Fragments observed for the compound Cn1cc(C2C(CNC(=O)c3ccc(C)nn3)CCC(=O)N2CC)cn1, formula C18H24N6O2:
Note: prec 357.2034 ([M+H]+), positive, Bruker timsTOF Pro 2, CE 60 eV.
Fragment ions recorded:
strong [above 30% of base peak] | 133.077 [C8H9N2+]
medium [5-30%] | 79.055	106.066 [C7H8N+]	118.053 [C7H6N2+]	121.040 [C6H5N2O+]	121.077 [C7H9N2+]	132.069 [C8H8N2+]	147.093 [C9H11N2+]
CCS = 186.1
